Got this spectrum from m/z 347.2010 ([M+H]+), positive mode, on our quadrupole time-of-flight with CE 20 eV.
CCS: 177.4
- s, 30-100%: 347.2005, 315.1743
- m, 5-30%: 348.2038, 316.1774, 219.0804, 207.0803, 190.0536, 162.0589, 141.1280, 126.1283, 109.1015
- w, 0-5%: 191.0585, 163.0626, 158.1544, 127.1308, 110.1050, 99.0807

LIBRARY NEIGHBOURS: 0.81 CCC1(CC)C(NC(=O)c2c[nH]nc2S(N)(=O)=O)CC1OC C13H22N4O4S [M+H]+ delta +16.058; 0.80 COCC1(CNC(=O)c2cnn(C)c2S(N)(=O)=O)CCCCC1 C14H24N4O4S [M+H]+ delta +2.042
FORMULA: C16H30N2O4S
PRECURSOR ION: C16H31N2O4S+
SMILES: S(C)(=O)(=O)N1CCCC(C(=O)NC2CC(OC)C2(CC)CC)C1
